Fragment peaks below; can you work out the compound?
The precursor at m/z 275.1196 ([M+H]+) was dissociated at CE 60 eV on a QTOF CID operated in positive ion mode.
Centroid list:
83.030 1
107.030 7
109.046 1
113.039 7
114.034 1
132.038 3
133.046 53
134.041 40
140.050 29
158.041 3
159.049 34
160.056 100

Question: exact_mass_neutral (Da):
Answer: 274.1118
Question: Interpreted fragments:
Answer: 160.056 C10H7FN+, 159.049 C10H6FN+, 158.041 C10H5FN+
Question: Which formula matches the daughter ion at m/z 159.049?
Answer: C10H6FN+
Question: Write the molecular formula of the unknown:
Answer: C15H15FN2O2
Question: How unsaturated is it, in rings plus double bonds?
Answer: 9
Question: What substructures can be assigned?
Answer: carboxylic acid, tertiary amine, benzene ring, pyridine, pyrrolidine, aryl fluoride
Question: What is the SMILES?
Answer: O=C(O)C1CCCN1Cc1ccc(F)c2cccnc12
Question: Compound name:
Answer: 1-[(5-fluoroquinolin-8-yl)methyl]pyrrolidine-2-carboxylic acid
